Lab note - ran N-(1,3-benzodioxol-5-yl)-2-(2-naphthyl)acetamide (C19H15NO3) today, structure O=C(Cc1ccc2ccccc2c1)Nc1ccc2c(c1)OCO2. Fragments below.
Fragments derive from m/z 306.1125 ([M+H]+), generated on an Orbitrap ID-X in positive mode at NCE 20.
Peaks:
108.0439 (5), 138.0544 (84), 141.0694 (49), 306.1126 (100)
